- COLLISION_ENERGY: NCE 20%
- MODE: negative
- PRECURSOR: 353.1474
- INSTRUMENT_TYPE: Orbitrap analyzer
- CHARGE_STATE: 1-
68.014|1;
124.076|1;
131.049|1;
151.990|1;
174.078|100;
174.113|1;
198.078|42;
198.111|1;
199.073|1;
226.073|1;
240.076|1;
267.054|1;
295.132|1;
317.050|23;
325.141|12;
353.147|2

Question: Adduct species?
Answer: [M-H]-
Question: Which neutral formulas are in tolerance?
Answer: C16H18N8O2 (-1.7 ppm), C15H22N4O6 (+2.1 ppm), C9H23FN10S2 (+4.0 ppm), C20H25ClF2O (-4.3 ppm); 34 CHNOPSFCl formulas within 5 ppm
Question: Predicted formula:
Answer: C16H18N8O2
Question: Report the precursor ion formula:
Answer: C16H17N8O2-
Question: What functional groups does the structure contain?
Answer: amide; benzene ring
Question: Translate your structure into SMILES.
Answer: Cn1nnnc1-c1cccc(NC(=O)c2cn(CC3(C)COC3)nn2)c1
